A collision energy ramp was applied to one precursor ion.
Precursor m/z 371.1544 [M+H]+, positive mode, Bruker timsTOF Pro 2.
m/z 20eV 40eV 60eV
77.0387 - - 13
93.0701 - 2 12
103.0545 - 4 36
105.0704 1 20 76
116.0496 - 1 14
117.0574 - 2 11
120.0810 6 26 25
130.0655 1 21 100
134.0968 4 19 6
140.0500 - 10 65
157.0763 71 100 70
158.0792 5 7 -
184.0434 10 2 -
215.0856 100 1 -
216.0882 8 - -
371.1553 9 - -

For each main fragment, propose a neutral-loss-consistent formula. 157.0763 C10H9N2+, 140.0500 C10H6N+, 134.0968 C9H12N+, 130.0655 C9H8N+, 120.0810 C8H10N+, 117.0574 C8H7N+, 116.0496 C8H6N+, 105.0704 C8H9+. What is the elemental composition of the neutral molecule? C19H22N4O2S. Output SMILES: CNS(=O)(=O)Cc1ccccc1CNCc1c[nH]nc1-c1ccccc1.
